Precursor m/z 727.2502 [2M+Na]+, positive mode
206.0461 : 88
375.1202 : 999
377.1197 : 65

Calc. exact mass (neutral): 352.1302. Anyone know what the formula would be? C16H21ClN4O3. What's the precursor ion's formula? C32H42Cl2N8NaO6+. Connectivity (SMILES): CC(CN(C(=O)c1nc(N2CCCC2)ncc1Cl)C1CC1)C(=O)O. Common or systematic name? 3-{1-[5-chloro-2-(pyrrolidin-1-yl)pyrimidin-4-yl]-N-cyclopropylformamido}-2-methylpropanoic acid. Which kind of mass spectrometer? Bruker timsTOF Pro 2. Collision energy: stepped 20/40/60 eV. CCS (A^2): 245.1.
